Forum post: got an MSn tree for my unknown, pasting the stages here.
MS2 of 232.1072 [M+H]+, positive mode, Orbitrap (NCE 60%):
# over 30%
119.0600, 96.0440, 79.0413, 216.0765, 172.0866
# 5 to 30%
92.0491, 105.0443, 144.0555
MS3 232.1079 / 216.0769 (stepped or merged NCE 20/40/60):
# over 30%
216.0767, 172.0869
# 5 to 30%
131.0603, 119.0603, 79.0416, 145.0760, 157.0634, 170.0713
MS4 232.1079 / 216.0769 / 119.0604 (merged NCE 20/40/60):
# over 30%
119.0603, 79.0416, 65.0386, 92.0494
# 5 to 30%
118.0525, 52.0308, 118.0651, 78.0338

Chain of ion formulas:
C12H14N3O2+, minus CH4 gives C11H10N3O2+, minus C4H3NO2 gives C7H7N2+
FORMULA	C12H13N3O2
SMILES	CC(C)c1cc(C(=O)O)nn1-c1ccncc1
